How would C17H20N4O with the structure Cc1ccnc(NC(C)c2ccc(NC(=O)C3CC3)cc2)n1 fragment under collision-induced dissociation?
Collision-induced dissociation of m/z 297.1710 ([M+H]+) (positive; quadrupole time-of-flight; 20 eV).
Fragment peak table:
Large, >30%: m/z 188.1075 [C12H14NO+]; 120.0813 [C8H10N+]
Medium, 5-30%: m/z 136.0875 [C7H10N3+]; 110.0716 [C5H8N3+]
Small, <5%: m/z 297.1721 [C17H21N4O+]
Collision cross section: 174.8
